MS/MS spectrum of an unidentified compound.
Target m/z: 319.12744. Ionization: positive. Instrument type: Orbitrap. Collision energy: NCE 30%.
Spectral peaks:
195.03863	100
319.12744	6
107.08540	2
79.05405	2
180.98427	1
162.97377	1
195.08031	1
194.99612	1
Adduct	[M+H]+
Formula	C17H19FN2OS
Smiles	O=C(CCC1CCCC1)Nc1nc(-c2ccc(F)cc2)cs1
Name	3-cyclopentyl-N-[4-(4-fluorophenyl)-1,3-thiazol-2-yl]propanamide
